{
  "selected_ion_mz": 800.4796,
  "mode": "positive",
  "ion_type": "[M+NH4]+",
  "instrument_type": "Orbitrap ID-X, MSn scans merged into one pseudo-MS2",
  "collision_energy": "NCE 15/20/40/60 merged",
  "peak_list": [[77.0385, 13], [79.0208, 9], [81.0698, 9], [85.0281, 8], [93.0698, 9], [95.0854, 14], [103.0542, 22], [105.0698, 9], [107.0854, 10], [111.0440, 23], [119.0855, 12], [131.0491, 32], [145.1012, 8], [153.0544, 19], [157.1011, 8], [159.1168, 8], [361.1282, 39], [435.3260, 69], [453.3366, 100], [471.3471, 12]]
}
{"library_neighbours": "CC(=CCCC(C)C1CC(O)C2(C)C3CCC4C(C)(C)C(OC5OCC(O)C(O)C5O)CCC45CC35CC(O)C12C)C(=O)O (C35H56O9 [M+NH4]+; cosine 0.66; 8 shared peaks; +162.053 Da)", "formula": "C41H66O14", "class": "Steroids and steroid derivatives / Steroidal glycosides", "smiles": "CC(=CCCC(C)C1CC(O)C2(C)C3CCC4C(C)(C)C(OC5OCC(O)C(O)C5OC5OC(CO)C(O)C(O)C5O)CCC45CC35CC(O)C12C)C(=O)O"}
